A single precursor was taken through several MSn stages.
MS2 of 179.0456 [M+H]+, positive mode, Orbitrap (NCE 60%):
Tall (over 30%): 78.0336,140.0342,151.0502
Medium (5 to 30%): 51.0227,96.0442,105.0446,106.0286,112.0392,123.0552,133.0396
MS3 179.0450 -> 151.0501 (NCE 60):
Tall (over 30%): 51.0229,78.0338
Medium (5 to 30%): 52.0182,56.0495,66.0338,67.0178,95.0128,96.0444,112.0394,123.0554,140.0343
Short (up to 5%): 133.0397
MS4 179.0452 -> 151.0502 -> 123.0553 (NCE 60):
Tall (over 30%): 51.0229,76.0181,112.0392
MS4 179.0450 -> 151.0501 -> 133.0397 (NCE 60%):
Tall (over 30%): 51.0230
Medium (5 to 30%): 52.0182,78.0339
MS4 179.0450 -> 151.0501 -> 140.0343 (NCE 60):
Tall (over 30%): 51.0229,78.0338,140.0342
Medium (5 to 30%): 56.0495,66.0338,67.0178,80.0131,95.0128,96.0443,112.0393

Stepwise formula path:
C8H7N2O3+ -(CO)-> C7H7N2O2+ -(CO)-> C6H7N2O+
C8H7N2O3+ -(CO)-> C7H7N2O2+ -(H2O)-> C7H5N2O+
FORMULA	C8H6N2O3
SMILES	c1c(C(=O)O)ccc2nc(O)cn12
